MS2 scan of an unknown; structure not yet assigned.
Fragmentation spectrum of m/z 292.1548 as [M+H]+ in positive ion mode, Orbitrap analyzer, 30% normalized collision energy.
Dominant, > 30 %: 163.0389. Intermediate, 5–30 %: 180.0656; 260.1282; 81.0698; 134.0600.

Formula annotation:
C16H21NO4
Assigned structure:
C1(OC)CCCCC1NC(=O)c1cccc(CC(=O)O)c1
